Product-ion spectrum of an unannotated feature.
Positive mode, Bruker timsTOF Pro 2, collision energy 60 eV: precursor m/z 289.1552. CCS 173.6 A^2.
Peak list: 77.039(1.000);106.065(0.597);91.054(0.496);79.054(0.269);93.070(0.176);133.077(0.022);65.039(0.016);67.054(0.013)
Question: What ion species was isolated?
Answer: [M+H]+
Question: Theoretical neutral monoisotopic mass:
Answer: 288.1474
Question: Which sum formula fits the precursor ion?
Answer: C16H21N2O3+
Question: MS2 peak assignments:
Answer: 106.065 C7H8N+, 93.070 C7H9+, 91.054 C7H7+, 79.054 C6H7+, 77.039 C6H5+
Question: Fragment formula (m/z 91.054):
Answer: C7H7+
Question: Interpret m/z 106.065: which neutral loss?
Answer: C9H13NO3
Question: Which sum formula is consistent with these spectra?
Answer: C16H20N2O3
Question: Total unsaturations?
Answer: 8
Question: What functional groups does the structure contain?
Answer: carboxylic acid; amide; pyridine
Question: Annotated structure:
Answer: O=C(NC1CC2CC(C(=O)O)CC21)c1cc(C)c(C)cn1
Question: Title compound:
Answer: rac-(1R,5R,6S)-6-(4,5-dimethylpyridine-2-amido)bicyclo[3.2.0]heptane-3-carboxylic acid
